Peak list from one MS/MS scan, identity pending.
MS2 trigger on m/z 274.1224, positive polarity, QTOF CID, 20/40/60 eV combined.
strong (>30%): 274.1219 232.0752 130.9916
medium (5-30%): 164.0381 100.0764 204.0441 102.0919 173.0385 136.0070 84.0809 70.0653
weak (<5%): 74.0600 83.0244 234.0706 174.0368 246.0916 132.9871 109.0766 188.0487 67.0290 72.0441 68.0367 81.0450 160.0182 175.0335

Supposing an [M+H]+ ion, M works out to 274.1224 - 1.0073 = 273.1151 Da.
Formula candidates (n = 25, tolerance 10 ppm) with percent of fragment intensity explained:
C11H19N3O3S +1.5 ppm, 96%
C9H21FNO5P +3.6 ppm, 79%
C6H20ClN7OS +4.6 ppm, 79%
C12H12FN7 +4.8 ppm, 59%
C8H17F2N3O5 +5.5 ppm, 62%
m/z 68.0367 is explained by C11H19N3O3S as C3H4N2+; no subformula of C9H21FNO5P matches it.
Formula C11H19N3O3S matches the most product ion signal (+1.5 ppm, 4 rings plus double bonds).
Sub-formulas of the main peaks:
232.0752 C8H14N3O3S+, loss of propene (C3H6)
204.0441 C6H10N3O3S+, loss of C5H10
173.0385 C6H9N2O2S+, loss of C5H11NO
164.0381 C5H10NO3S+, loss of C6H10N2
130.9916 C3H3N2O2S+, loss of C8H17NO
102.0919 C5H12NO+, loss of C6H8N2O2S
100.0764 C5H10NO+, loss of C6H10N2O2S
Structure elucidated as CC(C)n1cc(S(=O)(=O)N2CCCOCC2)cn1; its formula is C11H19N3O3S.
